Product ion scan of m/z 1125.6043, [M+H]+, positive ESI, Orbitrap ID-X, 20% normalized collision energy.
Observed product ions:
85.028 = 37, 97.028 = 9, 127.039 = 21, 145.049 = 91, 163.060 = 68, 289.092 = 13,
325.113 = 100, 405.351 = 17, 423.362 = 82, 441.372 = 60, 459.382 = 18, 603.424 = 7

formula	C54H92O24
groups	alcohol; glycoside; steroid-type tetracycle
smiles	CC(CCC(OC1OC(COC2OC(CO)C(O)C(O)C2O)C(O)C(O)C1OC1OC(CO)C(O)C(O)C1O)C(C)(C)O)C1CCC2(C)C3CC=C4C(CCC(OC5OC(CO)C(O)C(O)C5O)C4(C)C)C3(C)C(O)CC12C
name	Siamenoside I
reported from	Siraitia siamensis, Siraitia grosvenorii
